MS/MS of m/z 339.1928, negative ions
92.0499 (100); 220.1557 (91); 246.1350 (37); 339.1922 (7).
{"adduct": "[M-H]-", "formula": "C18H24N6O", "fragments": "246.1350 C12H16N5O-, 220.1557 C11H18N5-, 92.0499 C6H6N-", "rdbe": "10", "groups": "tertiary amine, urea, benzene ring, piperazine, pyrimidine", "smiles": "Cc1nc(N2CCN(C)CC2)nc(C)c1NC(=O)Nc1ccccc1", "instrument": "Orbitrap ID-X", "collision_energy": "20% (normalized)"}
